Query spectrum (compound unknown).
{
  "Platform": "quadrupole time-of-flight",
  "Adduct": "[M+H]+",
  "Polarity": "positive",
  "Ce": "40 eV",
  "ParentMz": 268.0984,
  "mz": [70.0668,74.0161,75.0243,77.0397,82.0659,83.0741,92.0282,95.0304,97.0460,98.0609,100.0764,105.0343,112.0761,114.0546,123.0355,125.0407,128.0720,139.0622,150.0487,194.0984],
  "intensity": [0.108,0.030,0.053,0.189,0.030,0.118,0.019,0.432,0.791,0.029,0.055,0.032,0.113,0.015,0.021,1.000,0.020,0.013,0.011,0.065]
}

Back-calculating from [M+H]+, 268.0984 - 1.0073 yields a neutral mass of 267.0911 Da.
formula_candidates=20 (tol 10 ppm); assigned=C13H14FNO4; error=+1.6 ppm; rdbe=7
Formulas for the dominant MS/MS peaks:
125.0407 C7H6FO+, loss of C6H9NO3
112.0761 C6H10NO+, loss of C7H5FO3
97.0460 C6H6F+, loss of C7H9NO4
95.0304 C6H4F+, loss of C7H11NO4
83.0741 C5H9N+, loss of C8H6FO4
Fragment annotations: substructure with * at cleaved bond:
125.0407 *COc1ccccc1F
112.0761 *CC(=O)N1CCCC1*
97.0460 *c1ccccc1F
95.0304 *c1ccccc1F
These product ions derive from O=C(O)C1CCCN1C(=O)COc1ccccc1F, molecular formula C13H14FNO4.
